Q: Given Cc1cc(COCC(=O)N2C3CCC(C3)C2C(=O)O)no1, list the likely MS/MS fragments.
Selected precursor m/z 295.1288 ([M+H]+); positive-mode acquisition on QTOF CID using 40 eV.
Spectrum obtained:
质荷比	相对强度	归属
68.050	0.02	C4H6N+
88.039	0.03	C3H6NO2+
96.045	1.00	C5H6NO+
96.081	0.05	C6H10N+
126.056	0.45	C6H8NO2+
154.051	0.06	C7H8NO3+
154.087	0.05	C8H12NO2+
Ion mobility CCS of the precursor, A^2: 164.9
